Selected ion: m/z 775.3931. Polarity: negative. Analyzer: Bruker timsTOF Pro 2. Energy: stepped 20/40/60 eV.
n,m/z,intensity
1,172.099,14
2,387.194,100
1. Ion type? [2M-H]-
2. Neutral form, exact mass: 388.1998
3. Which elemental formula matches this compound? C21H28N2O5
4. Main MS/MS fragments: 387.194 C21H27N2O5-; 172.099 C8H14NO3-
5. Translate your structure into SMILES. O(C)C(C(=O)O)C1CCN(C(=O)CC2c3ccccc3CCN2C(C)=O)CC1
